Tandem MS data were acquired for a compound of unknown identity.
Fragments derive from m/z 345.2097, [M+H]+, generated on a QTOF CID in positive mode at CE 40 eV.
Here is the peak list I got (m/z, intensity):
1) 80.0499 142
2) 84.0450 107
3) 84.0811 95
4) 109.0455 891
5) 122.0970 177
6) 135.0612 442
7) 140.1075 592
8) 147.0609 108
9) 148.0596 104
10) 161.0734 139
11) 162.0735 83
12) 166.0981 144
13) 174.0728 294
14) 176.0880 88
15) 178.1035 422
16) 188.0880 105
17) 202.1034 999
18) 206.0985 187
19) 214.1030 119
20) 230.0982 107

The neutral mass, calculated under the [M+H]+ assumption, is 345.2097 - 1.0073 = 344.2024 Da.
The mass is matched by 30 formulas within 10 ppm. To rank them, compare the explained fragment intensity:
C19H25FN4O +3.4 ppm, 94%
C11H24N10O3 -2.5 ppm, 72%
C12H22F2N10 +7.9 ppm, 67%
C16H26F2N4O2 +0.1 ppm, 66%
C14H28N6O2S +8.7 ppm, 59%
Result: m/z 109.0455 explained (C7H6F+, C19H25FN4O); not explained (C11H24N10O3).
Record: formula C19H25FN4O; mass accuracy +3.4 ppm; RDBE 9; chosen by fragment support.
The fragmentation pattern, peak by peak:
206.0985 C12H13FNO+, loss of C7H13N3
178.1035 C11H13FN+, loss of C8H13N3O
174.0728 C11H9FN+, loss of C8H17N3O
166.0981 C8H12N3O+, loss of C11H14FN
147.0609 C10H8F+, loss of C9H18N4O
135.0612 C9H8F+, loss of C10H18N4O
109.0455 C7H6F+, loss of C12H20N4O; fluorobenzyl
84.0450 C4H6NO+, loss of C15H20FN3
80.0499 C5H6N+, loss of C14H20FN3O
The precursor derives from 4-{2-[(4-fluorophenyl)methyl]pyrrolidine-1-carbonyl}-1-(3-methylbutyl)-1H-1,2,3-triazole (C19H25FN4O), SMILES CC(C)CCn1cc(C(=O)N2CCCC2Cc2ccc(F)cc2)nn1.
